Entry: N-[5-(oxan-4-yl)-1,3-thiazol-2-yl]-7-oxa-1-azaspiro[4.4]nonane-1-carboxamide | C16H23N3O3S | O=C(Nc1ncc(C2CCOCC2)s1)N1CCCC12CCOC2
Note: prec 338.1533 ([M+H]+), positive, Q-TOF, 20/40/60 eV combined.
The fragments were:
mid [5-30%]: 81.070,98.061,109.065,110.097,126.092,154.087,185.075
high [above 30% of base peak]: 128.107,211.054,338.154
CCS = 181.2
